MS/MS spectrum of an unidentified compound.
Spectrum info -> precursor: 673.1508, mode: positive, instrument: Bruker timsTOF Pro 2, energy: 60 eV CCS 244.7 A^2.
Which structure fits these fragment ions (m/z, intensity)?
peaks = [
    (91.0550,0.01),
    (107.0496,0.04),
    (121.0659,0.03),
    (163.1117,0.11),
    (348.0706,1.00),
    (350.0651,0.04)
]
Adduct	[2M+Na]+
Formula	C15H19NO3S2
Groups	sulfonamide, benzene ring, thiophene
Smiles	CC(C)COc1ccccc1CNS(=O)(=O)c1ccsc1
